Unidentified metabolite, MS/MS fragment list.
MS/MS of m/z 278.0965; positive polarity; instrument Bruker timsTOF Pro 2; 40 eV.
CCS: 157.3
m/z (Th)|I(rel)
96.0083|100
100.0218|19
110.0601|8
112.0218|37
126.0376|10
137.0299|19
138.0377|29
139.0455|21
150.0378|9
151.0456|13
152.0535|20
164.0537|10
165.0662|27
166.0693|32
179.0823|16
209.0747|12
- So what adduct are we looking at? [M+H]+
- Which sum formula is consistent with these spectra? C13H15N3O2S
- Propose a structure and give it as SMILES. Cc1csc(C2CCCCN2C(=O)c2ccon2)n1
